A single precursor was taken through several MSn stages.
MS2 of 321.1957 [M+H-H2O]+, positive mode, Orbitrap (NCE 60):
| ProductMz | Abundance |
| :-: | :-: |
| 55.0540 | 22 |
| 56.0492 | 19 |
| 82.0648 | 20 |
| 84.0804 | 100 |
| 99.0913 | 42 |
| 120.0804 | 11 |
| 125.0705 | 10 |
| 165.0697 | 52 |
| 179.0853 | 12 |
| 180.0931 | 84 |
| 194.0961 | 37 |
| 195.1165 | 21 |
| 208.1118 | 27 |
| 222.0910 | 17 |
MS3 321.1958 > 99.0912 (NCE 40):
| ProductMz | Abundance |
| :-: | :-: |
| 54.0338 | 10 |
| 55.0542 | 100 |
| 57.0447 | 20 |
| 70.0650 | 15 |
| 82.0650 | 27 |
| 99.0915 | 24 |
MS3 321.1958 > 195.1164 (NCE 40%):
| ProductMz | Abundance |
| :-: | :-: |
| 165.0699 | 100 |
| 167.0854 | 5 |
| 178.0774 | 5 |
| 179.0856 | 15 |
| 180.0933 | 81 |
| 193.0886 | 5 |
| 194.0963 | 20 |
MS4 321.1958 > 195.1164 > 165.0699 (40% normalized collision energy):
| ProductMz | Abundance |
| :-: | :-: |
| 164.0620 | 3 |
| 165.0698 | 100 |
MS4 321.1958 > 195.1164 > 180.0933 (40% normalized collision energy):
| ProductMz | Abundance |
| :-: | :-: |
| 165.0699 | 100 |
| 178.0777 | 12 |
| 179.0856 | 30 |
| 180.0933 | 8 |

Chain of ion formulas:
C21H25N2O+ -(C16H14O)-> C5H11N2+
C21H25N2O+ -(C6H10N2O)-> C15H15+ -(C2H6)-> C13H9+
C21H25N2O+ -(C6H10N2O)-> C15H15+ -(CH3)-> C14H12+
Formula:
C21H26N2O2
SMILES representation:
Cc1cccc(C(O)(C(=O)NN2CCCCC2)c2cccc(C)c2)c1
What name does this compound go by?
2-hydroxy-2,2-bis(3-methylphenyl)-N-(1-piperidinyl)acetamide
